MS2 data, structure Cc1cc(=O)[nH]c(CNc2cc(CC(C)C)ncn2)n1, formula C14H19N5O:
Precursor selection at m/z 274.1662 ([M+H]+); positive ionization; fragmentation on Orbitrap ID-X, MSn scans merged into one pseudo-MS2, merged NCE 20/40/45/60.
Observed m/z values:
**> 30 %** 164.1183 [C9H14N3+], 274.1667 [C14H20N5O+]
**5–30 %** 121.0634 [C6H7N3+], 122.0712 [C6H8N3+]
**≤ 5 %** 84.0442, 94.0525 [C5H6N2+], 95.0603 [C5H7N2+], 111.0552 [C5H7N2O+], 124.0630 [C6H8N2O+], 138.0662 [C6H8N3O+], 187.0742, 214.0853 [C11H10N4O+]
